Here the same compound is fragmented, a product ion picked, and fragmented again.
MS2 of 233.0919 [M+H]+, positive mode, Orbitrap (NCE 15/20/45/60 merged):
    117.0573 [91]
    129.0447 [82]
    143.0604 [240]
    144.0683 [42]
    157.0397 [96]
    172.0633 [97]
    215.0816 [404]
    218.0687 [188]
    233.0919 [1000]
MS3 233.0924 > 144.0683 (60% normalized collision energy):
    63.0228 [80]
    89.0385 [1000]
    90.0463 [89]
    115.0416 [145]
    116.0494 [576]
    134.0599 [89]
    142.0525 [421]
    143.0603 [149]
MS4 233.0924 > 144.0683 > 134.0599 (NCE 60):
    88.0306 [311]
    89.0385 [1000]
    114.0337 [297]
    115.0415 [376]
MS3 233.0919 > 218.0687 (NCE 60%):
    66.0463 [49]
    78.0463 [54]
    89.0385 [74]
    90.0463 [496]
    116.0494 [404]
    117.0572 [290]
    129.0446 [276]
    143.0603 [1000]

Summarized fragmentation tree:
C12H13N2O3+ -(C3H5O3)-> C9H8N2+
C12H13N2O3+ -(CH3)-> C11H10N2O3+
{"formula": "C12H12N2O3", "smiles": "COc1ccc(C)cc1-n1ccc(C(=O)O)n1", "name": "1-(2-methoxy-5-methylphenyl)-1H-pyrazole-3-carboxylic acid"}
